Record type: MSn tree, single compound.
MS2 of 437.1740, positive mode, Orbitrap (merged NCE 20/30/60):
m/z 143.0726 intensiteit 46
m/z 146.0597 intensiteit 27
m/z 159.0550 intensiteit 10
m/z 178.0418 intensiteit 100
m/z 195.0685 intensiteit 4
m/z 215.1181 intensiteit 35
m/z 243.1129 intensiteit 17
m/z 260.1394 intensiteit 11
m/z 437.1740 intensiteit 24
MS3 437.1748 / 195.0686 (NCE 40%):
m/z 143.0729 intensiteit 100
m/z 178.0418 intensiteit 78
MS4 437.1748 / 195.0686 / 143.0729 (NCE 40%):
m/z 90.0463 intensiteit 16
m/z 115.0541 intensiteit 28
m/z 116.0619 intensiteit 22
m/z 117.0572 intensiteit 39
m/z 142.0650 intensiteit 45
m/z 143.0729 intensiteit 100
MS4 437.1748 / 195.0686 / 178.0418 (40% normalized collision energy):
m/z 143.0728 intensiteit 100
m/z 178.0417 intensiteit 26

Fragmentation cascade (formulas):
C24H26ClN4O2+, minus C14H14N2O2 gives C10H12ClN2+, minus ClH3N gives C10H9N+
C24H26ClN4O2+, minus C14H14N2O2 gives C10H12ClN2+, minus H3N gives C10H9ClN+
Adduct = [M+H]+
Formula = C24H25ClN4O2
Class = Benzodiazines
Smiles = CC(C)Cn1nc(CC(=O)NCCc2c[nH]c3ccc(Cl)cc23)c2ccccc2c1=O
